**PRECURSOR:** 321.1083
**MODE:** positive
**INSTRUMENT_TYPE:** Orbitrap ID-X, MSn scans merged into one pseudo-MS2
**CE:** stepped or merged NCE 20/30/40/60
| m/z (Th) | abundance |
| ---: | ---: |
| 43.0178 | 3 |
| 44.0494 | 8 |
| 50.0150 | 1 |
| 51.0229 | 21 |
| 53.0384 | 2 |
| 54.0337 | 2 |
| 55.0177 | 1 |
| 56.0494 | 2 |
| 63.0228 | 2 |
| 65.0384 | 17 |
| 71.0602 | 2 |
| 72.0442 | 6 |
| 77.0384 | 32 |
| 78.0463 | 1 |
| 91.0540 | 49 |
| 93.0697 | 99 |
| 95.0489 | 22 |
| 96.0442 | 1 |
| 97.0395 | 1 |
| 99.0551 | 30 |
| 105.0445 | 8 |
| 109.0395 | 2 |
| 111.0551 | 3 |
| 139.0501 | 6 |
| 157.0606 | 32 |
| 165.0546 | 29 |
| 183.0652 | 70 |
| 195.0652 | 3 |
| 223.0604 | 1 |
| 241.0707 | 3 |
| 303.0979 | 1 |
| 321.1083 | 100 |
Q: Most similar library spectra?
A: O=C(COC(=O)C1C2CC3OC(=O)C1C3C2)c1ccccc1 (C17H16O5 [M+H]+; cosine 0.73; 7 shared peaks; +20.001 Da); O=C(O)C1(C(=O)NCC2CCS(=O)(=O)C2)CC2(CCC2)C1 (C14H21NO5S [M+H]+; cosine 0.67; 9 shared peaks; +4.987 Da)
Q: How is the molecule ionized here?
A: [M+H]+
Q: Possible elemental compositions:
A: C15H16N2O6 (+0.6 ppm), C8H22ClN4O5P (-1.9 ppm), C14H11F3N6 (+4.0 ppm), C13H21O7P (-4.6 ppm); 38 CHNOPSFCl formulas within 5 ppm
Q: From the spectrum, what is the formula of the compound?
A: C15H16N2O6
Q: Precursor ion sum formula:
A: C15H17N2O6+
Q: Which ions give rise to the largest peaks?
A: 183.0652 C9H11O4+; 165.0546 C9H9O3+; 157.0606 C6H9N2O3+; 99.0551 C4H7N2O+; 95.0489 C6H7O+; 93.0697 C7H9+; 91.0540 C7H7+; 77.0384 C6H5+
Q: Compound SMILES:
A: Cc1cc(NC(=O)COC(=O)C2C3CC4OC(=O)C2C4C3)no1
Q: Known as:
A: 2-[(5-methyl-1,2-oxazol-3-yl)amino]-2-oxoethyl 2-oxohexahydro-2H-3,5-methanocyclopenta[b]furan-7-carboxylate
